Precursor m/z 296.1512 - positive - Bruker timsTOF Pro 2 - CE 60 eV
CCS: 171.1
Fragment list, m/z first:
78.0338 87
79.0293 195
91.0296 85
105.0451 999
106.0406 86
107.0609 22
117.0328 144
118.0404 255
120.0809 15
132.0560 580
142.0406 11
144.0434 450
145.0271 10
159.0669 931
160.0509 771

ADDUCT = [M+H]+
PRECURSOR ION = C16H18N5O+
FRAGMENTS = 160.0509 C8H6N3O+, 159.0669 C8H7N4+, 144.0434 C9H6NO+, 132.0560 C7H6N3+, 118.0404 C6H4N3+
FORMULA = C16H17N5O
SMILES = Cc1nn2cccnc2c1C(=O)NCCNc1ccccc1
